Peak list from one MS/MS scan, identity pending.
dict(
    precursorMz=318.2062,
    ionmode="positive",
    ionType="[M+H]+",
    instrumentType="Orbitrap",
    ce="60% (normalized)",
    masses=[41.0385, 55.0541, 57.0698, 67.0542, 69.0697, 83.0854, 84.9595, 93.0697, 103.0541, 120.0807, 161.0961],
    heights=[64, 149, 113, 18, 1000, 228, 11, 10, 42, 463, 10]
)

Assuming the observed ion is [M+H]+, M is 318.2062 - 1.0073 = 317.1989 Da.
Mass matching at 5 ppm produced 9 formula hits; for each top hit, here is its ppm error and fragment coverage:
C17H29F2NS +0.1 ppm, 97%
C19H27NO3 -0.5 ppm, 99%
C12H27N7OS -2.7 ppm, 97%
C13H28N5O2P +2.7 ppm, 97%
C12H24FN7O2 +4.3 ppm, 97%
Annotation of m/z 161.0961 as C11H13O+ requires C19H27NO3; C17H29F2NS cannot supply it.
Scoring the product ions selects C19H27NO3 (mass error -0.5 ppm, RDBE 7).
So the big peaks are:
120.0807 C8H10N+, loss of C11H18O3; phenylalanine immonium
83.0854 C6H11+, loss of C13H17NO3
69.0697 C5H9+, loss of C14H19NO3
57.0698 C4H9+, loss of C15H19NO3; butyl cation
55.0541 C4H7+, loss of C15H21NO3
Compound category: Organic acids and derivatives > Carboxylic acids and derivatives > Amino acids, peptides, and analogues
The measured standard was nateglinide (C19H27NO3), SMILES CC(C)C1CCC(C(=O)NC(Cc2ccccc2)C(=O)O)CC1.
